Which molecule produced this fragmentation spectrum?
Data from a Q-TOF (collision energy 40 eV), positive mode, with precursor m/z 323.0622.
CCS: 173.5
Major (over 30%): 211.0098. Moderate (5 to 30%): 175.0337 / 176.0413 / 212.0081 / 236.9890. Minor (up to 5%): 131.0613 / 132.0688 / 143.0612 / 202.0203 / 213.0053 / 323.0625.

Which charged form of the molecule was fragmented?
[M+H]+
What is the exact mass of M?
322.0543
Annotated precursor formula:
C15H16ClN2O2S+
What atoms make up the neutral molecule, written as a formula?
C15H15ClN2O2S
Structure, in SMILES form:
O=C(Nc1cccnc1-c1ccc(Cl)s1)C1CCOCC1
